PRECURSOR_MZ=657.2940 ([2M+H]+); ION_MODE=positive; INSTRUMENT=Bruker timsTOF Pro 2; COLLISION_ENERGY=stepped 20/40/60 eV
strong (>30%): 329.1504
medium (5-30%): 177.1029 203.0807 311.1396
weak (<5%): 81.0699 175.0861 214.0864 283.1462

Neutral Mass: 328.1423
Formula: C18H20N2O4
Fragments: 329.1504 C18H21N2O4+; 311.1396 C18H19N2O3+; 203.0807 C11H11N2O2+; 177.1029 C10H13N2O+
Smiles: CC(C)c1nc2cc(NC(=O)C3CC=CCC3C(=O)O)ccc2o1
